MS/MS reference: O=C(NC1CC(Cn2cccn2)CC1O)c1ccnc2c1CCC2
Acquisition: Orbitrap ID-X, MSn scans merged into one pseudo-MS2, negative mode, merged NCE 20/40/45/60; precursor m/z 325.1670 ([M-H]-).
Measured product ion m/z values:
325.167[999] 67.030[453] 41.998[188] 119.050[78] 161.072[76] 118.066[44] 255.114[43] 307.156[37] 83.050[33]
